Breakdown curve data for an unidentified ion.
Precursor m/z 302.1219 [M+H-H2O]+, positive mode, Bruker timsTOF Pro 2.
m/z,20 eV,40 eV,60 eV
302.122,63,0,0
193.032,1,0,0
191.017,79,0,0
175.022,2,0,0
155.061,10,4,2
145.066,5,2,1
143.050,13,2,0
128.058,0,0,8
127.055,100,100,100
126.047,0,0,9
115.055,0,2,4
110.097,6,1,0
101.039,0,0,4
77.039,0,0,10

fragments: 191.017 C10H7O2S+, 127.055 C10H7+, 77.039 C6H5+
formula: C17H21NO3S
smiles: N1(S(=O)(=O)c2cccc3ccccc23)CCCC1C(C)(C)O
